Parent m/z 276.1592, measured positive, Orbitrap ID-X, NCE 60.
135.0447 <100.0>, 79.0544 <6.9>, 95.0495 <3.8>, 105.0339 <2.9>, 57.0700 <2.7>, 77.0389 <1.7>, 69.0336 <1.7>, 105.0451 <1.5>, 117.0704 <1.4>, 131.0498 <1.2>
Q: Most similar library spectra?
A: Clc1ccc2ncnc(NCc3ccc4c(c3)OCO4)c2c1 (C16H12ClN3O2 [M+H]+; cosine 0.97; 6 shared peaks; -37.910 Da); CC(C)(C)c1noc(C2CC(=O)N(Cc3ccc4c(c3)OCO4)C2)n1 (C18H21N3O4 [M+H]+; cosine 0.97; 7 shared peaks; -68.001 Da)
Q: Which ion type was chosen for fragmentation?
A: [M+H]+
Q: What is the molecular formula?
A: C16H21NO3
Q: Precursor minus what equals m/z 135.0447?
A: C8H15NO
Q: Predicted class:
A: Benzodioxoles
Q: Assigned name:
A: 4,5-Dihydropiperlonguminine
Q: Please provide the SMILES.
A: CC(C)CNC(=O)C=CCCc1ccc2c(c1)OCO2
Q: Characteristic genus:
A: Piper
